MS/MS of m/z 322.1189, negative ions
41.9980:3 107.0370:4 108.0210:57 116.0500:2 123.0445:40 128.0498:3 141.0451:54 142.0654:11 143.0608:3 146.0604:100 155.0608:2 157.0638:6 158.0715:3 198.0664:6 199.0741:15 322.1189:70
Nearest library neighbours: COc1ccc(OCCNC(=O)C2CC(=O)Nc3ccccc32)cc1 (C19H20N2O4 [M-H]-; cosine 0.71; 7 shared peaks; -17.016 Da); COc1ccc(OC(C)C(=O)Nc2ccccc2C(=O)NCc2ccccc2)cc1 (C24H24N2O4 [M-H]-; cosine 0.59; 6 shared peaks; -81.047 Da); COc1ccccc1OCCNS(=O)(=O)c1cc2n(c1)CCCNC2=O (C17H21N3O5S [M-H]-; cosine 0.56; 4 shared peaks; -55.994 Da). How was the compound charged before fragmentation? [M-H]-. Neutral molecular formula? C18H17N3O3. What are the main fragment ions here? 199.0741 C11H9N3O-; 198.0664 C11H8N3O-; 157.0638 C9H7N3-; 141.0451 C9H5N2-; 123.0445 C7H7O2-. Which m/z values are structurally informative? 41.9980 = cyanate. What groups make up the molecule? amide; methoxy; benzene ring; indole. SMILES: COc1ccccc1OCC(=O)NN=Cc1c[nH]c2ccccc12. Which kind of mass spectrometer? Orbitrap ID-X. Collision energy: stepped or merged NCE 20/30/60.
